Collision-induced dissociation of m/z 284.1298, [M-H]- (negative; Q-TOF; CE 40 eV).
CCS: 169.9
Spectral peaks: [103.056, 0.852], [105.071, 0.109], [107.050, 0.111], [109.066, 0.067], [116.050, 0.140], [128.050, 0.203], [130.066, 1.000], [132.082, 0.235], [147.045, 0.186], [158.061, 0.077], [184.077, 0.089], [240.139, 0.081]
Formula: C17H19NO3
Fragments: 132.082 C9H10N-; 130.066 C9H8N-; 103.056 C8H7-
Rdbe: 9
Name: 2-(cyclohex-3-ene-1-carbonyl)-1,2,3,4-tetrahydroisoquinoline-8-carboxylic acid
Smiles: C(=O)(O)c1cccc2c1CN(C(=O)C1CC=CCC1)CC2
